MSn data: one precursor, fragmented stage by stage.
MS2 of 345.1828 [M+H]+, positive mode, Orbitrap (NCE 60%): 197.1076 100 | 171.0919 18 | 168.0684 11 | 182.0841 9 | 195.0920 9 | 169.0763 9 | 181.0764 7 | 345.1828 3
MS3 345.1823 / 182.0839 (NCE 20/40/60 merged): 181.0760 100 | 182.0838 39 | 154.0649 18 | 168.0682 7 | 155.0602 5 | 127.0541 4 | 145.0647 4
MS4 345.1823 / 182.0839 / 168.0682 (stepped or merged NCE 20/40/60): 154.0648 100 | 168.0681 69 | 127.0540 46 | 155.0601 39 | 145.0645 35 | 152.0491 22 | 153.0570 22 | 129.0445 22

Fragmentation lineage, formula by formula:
C20H21N6+, minus C8H11N4 gives C12H10N2+, minus CH2 gives C11H8N2+
Question: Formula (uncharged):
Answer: C20H20N6
Question: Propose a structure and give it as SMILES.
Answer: Cn1c(N2CCC(c3ccc4cccnc4n3)CC2)nc2cccnc21
